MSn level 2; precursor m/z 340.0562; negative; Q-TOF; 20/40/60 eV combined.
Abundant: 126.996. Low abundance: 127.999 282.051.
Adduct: [M-H]-
Candidate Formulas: C8H14F2N7O2PS (-0.2 ppm), C16H14ClF2NO3 (+1.3 ppm), C12H12F5N3OS (+4.0 ppm), C15H11F4N3S (+7.3 ppm), C12H18F2NO4PS (-8.1 ppm); 100 CHNOPSFCl formulas within 10 ppm
Formula: C16H14ClF2NO3
Fragments: 126.996 C6H4ClO-
Rdbe: 9
Smiles: O=C(COc1ccccc1Cl)NCc1ccc(OC(F)F)cc1
